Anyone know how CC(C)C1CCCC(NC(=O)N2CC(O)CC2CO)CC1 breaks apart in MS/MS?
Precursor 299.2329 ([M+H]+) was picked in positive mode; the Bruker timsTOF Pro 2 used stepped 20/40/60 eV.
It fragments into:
data <- data.frame(mz = c(80.0500, 82.0657, 100.0762, 118.0868, 299.2332),
  int = c(3, 11, 25, 100, 24),
  assignment = c("C5H6N+", "C5H8N+", "C5H10NO+", "C5H12NO2+", "C16H31N2O3+"))
CCS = 181.2
